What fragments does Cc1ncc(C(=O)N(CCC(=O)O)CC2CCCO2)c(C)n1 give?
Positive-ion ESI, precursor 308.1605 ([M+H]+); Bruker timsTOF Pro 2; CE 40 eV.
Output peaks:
(80.0498 5) C5H6N+ | (85.0656 2) C5H9O+ | (94.0292 13) C5H4NO+ | (96.0450 2) C5H6NO+ | (107.0611 21) C6H7N2+ | (112.0764 3) C6H10NO+ | (114.0920 10) C6H12NO+ | (135.0561 100) C7H7N2O+ | (137.0721 7) C7H9N2O+ | (153.0667 3) | (174.1135 5) C8H16NO3+ | (178.0873 4)
Ion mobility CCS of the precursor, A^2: 170.7
